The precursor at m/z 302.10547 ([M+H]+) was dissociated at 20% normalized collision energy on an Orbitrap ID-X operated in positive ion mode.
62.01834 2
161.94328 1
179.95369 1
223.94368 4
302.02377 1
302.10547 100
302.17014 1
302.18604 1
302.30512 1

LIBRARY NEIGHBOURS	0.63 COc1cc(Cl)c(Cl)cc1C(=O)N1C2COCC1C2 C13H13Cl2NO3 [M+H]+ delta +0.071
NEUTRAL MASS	301.0982
FORMULA	C16H16ClN3O
